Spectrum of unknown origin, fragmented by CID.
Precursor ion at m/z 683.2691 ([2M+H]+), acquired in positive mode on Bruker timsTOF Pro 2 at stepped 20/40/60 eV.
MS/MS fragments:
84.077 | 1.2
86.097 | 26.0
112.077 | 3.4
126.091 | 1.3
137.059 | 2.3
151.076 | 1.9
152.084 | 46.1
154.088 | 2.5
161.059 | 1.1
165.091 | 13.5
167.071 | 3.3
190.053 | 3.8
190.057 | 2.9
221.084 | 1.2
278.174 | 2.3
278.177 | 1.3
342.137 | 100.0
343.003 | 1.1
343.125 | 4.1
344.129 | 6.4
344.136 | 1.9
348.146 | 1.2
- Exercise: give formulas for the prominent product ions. 342.137 C16H24NO5S+; 190.053 C7H12NO3S+; 152.084 C9H12O2+; 112.077 C6H10NO+; 86.097 C5H12N+
- Neutral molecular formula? C16H23NO5S
- Index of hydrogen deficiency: 6
- 2D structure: COc1cc(C)c(S(=O)(=O)CC(=O)N(CC)C2CC2)cc1OC
- Best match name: N-cyclopropyl-2-(4,5-dimethoxy-2-methylbenzenesulfonyl)-N-ethylacetamide
